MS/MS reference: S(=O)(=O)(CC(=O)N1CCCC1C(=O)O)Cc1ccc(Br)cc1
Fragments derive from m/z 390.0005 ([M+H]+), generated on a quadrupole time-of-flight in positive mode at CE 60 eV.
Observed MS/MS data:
168.965	100% C7H6Br+
90.046	54% C7H6+
89.038	21% C7H5+
70.065	16% C4H8N+
CCS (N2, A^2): 171.0
